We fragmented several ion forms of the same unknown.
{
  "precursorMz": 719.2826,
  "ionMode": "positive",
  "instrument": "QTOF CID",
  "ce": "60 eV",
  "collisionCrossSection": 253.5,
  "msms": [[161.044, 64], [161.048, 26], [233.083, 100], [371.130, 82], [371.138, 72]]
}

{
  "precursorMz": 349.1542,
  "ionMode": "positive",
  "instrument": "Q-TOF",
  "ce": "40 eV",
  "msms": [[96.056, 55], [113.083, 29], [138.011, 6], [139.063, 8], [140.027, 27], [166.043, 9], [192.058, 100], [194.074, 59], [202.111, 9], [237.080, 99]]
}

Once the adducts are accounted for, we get 348.1467 from 719.2826 as [2M+Na]+, 348.1469 from 349.1542 as [M+H]+.
Top-ranked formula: C16H21ClN6O
What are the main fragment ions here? from the [M+H]+ precursor, 237.080 C12H14ClN2O+, 194.074 C11H13ClN+, 192.058 C11H11ClN+, 113.083 C4H9N4+, 96.056 C4H6N3+
What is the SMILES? Cc1n[nH]c(CNC(=O)NCC2CCN(c3ccccc3Cl)C2)n1
Library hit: 1-{[1-(2-chlorophenyl)pyrrolidin-3-yl]methyl}-3-[(3-methyl-1H-1,2,4-triazol-5-yl)methyl]urea
